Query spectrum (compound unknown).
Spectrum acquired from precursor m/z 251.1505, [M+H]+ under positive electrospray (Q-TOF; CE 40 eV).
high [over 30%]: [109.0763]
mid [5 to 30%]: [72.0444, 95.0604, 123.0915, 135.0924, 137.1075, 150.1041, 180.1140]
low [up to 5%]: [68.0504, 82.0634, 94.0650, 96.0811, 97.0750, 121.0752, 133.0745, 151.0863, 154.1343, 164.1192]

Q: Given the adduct [M+H]+, what is the neutral mass? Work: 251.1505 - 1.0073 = 250.1432 Da.
Candidate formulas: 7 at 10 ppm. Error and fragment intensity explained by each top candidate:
C12H18N4O2 +1.0 ppm, 97%
C9H19FN4O3 -3.6 ppm, 24%
C7H19ClN8 +4.4 ppm, 23%
C10H23N2O3P -5.6 ppm, 24%
The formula C12H18N4O2 best accounts for the observed fragments, at +1.0 ppm and RDBE 6.
Main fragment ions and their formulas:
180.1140 C9H14N3O+, loss of C3H5NO
137.1075 C8H13N2+, loss of C4H6N2O2
123.0915 C7H11N2+, loss of C5H8N2O2
109.0763 C6H9N2+, loss of C6H10N2O2
72.0444 C3H6NO+, loss of C9H13N3O
Hence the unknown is c12cnn(C)c1CCCN(C(=O)C1(O)CNC1)C2, corresponding to C12H18N4O2.
